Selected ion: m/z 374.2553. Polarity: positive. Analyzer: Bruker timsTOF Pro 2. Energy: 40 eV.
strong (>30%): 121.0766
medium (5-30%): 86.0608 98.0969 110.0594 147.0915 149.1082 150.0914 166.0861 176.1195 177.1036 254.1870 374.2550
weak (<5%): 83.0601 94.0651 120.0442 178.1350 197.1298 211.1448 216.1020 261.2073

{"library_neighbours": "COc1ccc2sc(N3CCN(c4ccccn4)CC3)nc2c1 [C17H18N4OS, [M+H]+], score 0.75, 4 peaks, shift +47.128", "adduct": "[M+H]+", "candidate_formulas": "C20H31N5O2 (+0.7 ppm), C20H39NOS2 (+1.9 ppm), C14H33F2N5O4 (-5.5 ppm); 19 CHNOPSFCl formulas within 10 ppm", "formula": "C20H31N5O2", "precursor_ion": "C20H32N5O2+", "fragments": "177.1036 C10H13N2O+; 166.0861 C9H12NO2+; 147.0915 C9H11N2+; 121.0766 C7H9N2+; 98.0969 C6H12N+", "smiles": "O=C(C1CNCCO1)N1CCCC(CN2CCN(c3ccccn3)CC2)C1", "name": "2-(3-{[4-(pyridin-2-yl)piperazin-1-yl]methyl}piperidine-1-carbonyl)morpholine"}
